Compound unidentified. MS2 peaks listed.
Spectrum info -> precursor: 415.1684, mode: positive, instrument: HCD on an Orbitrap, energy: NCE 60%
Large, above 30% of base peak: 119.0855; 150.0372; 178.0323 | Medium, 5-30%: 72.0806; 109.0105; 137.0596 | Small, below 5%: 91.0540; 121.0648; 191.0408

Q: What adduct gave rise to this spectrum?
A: [M+H]+
Q: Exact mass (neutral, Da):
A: 414.1613
Q: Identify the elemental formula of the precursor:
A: C22H27N2O4S+
Q: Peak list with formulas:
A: 191.0408 C10H9NOS+; 178.0323 C9H8NOS+; 150.0372 C8H8NS+; 119.0855 C9H11+; 109.0105 C6H5S+; 91.0540 C7H7+; 72.0806 C4H10N+
Q: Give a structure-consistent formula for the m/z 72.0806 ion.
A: C4H10N+
Q: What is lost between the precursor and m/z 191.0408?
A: C12H18NO3
Q: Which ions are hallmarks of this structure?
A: 91.0540 = benzyl/tropylium
Q: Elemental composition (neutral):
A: C22H26N2O4S
Q: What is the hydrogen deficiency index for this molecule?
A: 11
Q: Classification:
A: Organoheterocyclic compounds / Benzothiazepines
Q: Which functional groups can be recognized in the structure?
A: ester, lactam, methoxy, tertiary amine, thioether, benzene ring
Q: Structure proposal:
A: N(C)(C)CCN1C(=O)C(OC(C)=O)C(c2ccc(OC)cc2)Sc2ccccc21
Q: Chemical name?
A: diltiazem
